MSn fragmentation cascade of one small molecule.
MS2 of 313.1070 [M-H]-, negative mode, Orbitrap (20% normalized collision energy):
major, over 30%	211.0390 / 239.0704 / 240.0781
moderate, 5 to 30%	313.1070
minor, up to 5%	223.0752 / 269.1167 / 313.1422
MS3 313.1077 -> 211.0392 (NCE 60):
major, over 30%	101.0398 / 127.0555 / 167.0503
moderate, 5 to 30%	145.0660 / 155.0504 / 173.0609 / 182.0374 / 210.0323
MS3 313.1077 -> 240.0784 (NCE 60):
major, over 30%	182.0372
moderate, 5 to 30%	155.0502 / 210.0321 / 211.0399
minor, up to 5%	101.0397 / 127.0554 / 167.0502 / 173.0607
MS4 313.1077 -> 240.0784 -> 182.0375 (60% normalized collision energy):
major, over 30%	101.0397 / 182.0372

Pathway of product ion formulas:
C18H17O5- -(C5H10O2)-> C13H7O3-
C18H17O5- -(C3H5O2)-> C15H12O3- -(C3H6O)-> C12H6O2-
Composition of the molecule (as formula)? C18H18O5. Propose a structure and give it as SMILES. O(CC)c1ccc(C(=O)c2ccccc2C(=O)O)cc1OCC.
